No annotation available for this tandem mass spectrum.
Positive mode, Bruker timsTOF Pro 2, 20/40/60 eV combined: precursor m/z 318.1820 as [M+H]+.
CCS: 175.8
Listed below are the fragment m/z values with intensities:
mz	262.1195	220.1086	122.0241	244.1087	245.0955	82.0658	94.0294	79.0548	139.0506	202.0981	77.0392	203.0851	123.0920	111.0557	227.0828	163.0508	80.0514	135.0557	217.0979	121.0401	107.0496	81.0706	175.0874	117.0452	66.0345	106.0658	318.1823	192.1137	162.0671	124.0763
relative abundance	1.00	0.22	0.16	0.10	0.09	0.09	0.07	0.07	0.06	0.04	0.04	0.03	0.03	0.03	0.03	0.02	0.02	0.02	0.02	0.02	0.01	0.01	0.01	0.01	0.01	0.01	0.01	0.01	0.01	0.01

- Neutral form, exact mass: 317.1739
- Formula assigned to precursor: C17H24N3O3+
- Peak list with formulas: 262.1195 C13H16N3O3+; 244.1087 C13H14N3O2+; 220.1086 C11H14N3O2+; 139.0506 C6H7N2O2+; 122.0241 C6H4NO2+; 94.0294 C5H4NO+; 82.0658 C5H8N+; 79.0548 C6H7+
- Note: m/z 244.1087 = C13H14N3O2+
- What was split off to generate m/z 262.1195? C4H8
- what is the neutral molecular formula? C17H23N3O3
- What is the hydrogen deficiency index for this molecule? 8
- What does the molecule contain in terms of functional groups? amide, lactam, pyridine, pyrrolidine
- Compound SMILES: CCC(C)Oc1cc(C(=O)N2C3CCC2CC(=O)NC3)ccn1
- Name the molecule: 9-[2-(butan-2-yloxy)pyridine-4-carbonyl]-3,9-diazabicyclo[4.2.1]nonan-4-one
